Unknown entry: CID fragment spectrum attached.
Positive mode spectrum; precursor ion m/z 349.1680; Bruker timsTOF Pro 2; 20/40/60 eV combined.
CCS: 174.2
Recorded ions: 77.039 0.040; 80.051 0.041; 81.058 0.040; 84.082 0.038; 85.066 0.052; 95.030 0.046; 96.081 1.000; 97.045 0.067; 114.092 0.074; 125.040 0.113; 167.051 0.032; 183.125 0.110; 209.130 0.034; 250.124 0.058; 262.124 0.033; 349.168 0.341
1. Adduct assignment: [M+H]+
2. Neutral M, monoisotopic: 348.1598
3. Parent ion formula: C17H22FN4O3+
4. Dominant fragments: 250.124 C14H17FNO2+; 125.040 C7H6FO+; 114.092 C6H12NO+; 97.045 C6H6F+; 96.081 C6H10N+
5. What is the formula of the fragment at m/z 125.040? C7H6FO+
6. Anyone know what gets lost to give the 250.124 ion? C3H5N3O
7. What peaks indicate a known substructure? 84.082 = tetrahydropyridinium (piperidine type)
8. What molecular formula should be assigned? C17H21FN4O3
9. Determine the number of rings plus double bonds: 9
10. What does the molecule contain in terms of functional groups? amide, alcohol, benzene ring, piperidine, aryl fluoride
11. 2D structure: O=C(CCOc1ccccc1F)N1CCCC(O)(Cn2ccnn2)C1
